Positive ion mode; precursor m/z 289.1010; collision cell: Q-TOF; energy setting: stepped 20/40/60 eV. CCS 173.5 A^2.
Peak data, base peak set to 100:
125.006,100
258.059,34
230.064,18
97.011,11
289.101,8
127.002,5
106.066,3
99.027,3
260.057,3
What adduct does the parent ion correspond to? [M+H]+. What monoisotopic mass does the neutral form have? 288.0932. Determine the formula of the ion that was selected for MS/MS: C15H17N2O2S+. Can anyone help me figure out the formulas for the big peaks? 258.059 C14H12NO2S+; 230.064 C13H12NOS+; 125.006 C6H5OS+; 106.066 C7H8N+; 97.011 C5H5S+. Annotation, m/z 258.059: C14H12NO2S+. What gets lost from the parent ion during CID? CH5N (methylamine) to 258.059. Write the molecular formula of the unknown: C15H16N2O2S. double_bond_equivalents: 9. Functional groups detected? amide, benzene ring, thiophene. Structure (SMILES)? CNC(=O)Cc1ccc(NC(=O)c2sccc2C)cc1.
